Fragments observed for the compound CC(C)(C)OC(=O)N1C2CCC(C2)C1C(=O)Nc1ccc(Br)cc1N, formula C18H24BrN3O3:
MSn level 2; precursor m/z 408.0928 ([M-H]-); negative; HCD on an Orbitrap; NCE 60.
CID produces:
dominant (above 30% of base peak): [78.9182, 274.9690, 290.0287]
intermediate (5-30%): [108.0209, 194.9552, 259.9813, 273.0028, 288.0129]
